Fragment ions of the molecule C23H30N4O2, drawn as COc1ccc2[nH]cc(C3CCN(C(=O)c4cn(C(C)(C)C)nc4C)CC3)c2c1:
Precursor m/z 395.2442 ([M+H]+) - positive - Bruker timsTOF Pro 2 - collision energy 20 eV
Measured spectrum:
109.040 = 197 = C5H5N2O+, 165.103 = 1000 = C9H13N2O+, 231.150 = 44 = C14H19N2O+, 339.182 = 113 = C19H23N4O2+, 395.245 = 495 = C23H31N4O2+
CCS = 207.2
